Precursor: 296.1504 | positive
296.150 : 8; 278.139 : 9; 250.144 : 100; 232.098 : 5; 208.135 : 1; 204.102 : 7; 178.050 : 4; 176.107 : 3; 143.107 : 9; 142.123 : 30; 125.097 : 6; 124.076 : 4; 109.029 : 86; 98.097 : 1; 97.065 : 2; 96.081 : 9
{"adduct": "[M+H]+", "candidate_formulas": "C16H25NS2 (+1.0 ppm), C11H17F4N5 (+3.8 ppm), C15H21NO5 (+3.9 ppm), C9H22N5O4P (+7.4 ppm), C16H22FNOS (+8.5 ppm); 19 CHNOPSFCl formulas within 10 ppm", "formula": "C15H21NO5", "smiles": "CCOC1CC(NC(=O)c2coc(C)c2)(C(=O)O)C1(C)C", "instrument": "Bruker timsTOF Pro 2", "collision_energy": "20 eV", "ccs": "167.1"}
